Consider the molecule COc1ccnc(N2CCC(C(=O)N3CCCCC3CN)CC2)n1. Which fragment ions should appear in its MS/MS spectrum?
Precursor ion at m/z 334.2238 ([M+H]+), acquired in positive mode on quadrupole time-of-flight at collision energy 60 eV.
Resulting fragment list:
# +++ over 30%
164.0828 138.0669 109.0403
# ++ 5 to 30%
192.1137 190.0973 176.0823 163.0742 150.0664 123.0924 108.0453 98.0973 95.0614 82.0294
# + up to 5%
133.0770
CCS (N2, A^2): 175.4
